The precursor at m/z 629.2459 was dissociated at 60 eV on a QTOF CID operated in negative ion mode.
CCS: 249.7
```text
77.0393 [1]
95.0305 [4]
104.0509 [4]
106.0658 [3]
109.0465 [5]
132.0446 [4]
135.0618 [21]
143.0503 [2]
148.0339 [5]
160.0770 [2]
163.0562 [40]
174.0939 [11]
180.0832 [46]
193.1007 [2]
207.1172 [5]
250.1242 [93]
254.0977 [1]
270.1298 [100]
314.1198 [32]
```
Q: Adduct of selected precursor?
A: [2M-H]-
Q: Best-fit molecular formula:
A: C18H18FNO3
Q: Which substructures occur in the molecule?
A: carboxylic acid, amide, benzene ring, aryl fluoride
Q: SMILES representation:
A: CC(Cc1cccc(F)c1)C(=O)NCc1ccc(C(=O)O)cc1
